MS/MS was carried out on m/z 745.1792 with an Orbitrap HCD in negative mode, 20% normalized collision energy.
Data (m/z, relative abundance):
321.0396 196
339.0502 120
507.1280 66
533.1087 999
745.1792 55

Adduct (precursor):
[M-H]-
Monoisotopic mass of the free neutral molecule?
746.1847
Fragment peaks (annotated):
533.1087 C28H21O11-, 339.0502 C18H11O7-, 321.0396 C18H9O6-
Formula:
C38H34O16
Rings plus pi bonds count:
22
Which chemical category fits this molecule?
Phenylpropanoids and polyketides > 2-arylbenzofuran flavonoids
Biosynthetic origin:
Shikimates and Phenylpropanoids / Lignans
Does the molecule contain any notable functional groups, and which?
ester; phenol; methoxy; benzene ring
Q: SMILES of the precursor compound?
COC(=O)C(Cc1ccc(O)c(O)c1)OC(=O)C=Cc1ccc(O)c2c1C(C(=O)OC(Cc1ccc(O)c(O)c1)C(=O)OC)C(c1ccc(O)c(O)c1)O2
Name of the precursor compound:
Dimethyl lithospermate B
